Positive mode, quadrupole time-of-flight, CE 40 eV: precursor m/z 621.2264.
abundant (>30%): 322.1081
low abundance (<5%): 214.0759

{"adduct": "[2M+Na]+", "formula": "C15H14FN5O"}
